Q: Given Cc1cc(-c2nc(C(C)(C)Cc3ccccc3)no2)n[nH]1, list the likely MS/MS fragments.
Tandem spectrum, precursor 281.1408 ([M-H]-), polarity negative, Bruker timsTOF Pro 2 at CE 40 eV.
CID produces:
above 30% of base peak: 189.0783 [C9H9N4O-], 122.0365, 106.0414, 190.0862 [C9H10N4O-], 65.0149 [C3HN2-]. 5-30%: 108.0330 [C5H4N2O-], 78.0351. below 5%: 81.0454 [C4H5N2-], 281.1392 [C16H17N4O-].
Ion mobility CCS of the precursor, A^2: 175.2
